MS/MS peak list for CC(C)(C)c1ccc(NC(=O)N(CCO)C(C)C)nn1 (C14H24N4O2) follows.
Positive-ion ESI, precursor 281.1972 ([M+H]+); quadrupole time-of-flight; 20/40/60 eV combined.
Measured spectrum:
major [over 30%]:
104.108 [C5H14NO+] / 152.119 [C8H14N3+] / 178.098 [C9H12N3O+] / 281.198 [C14H25N4O2+]
moderate [5 to 30%]:
88.040 [C3H6NO2+] / 122.072 / 136.088 [C7H10N3+] / 137.096 / 163.075
minor [up to 5%]:
70.029 [C3H4NO+] / 109.064 / 148.051 / 162.067 [C8H8N3O+]
CCS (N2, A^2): 172.1
